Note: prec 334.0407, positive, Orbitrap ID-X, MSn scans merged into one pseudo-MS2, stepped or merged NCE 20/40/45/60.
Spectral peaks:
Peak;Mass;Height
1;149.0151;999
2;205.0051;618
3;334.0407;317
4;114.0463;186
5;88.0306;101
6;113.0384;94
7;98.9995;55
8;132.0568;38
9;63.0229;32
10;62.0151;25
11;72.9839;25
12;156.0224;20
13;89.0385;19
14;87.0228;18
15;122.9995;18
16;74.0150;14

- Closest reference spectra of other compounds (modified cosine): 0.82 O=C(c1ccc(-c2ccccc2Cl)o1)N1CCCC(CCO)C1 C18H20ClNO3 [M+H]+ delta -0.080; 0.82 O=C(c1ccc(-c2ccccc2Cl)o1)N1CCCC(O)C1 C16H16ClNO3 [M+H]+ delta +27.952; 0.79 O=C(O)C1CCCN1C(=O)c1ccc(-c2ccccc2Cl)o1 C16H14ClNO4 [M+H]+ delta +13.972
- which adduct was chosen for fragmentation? [M+H]+
- Give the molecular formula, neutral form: C15H12ClN3O2S
- Output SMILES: CCc1nnc(NC(=O)c2ccc(-c3ccccc3Cl)o2)s1
